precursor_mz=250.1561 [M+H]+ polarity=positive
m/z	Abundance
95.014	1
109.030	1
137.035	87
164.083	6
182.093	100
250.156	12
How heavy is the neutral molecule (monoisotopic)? 249.1477. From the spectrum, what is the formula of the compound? C13H19N3O2. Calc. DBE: 6. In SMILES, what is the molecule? CCN(C(=O)c1ccc(=O)n(C)n1)C1CCCC1. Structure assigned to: N-cyclopentyl-N-ethyl-1-methyl-6-oxo-1,6-dihydropyridazine-3-carboxamide. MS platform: Bruker timsTOF Pro 2. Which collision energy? 20 eV. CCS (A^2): 158.8.
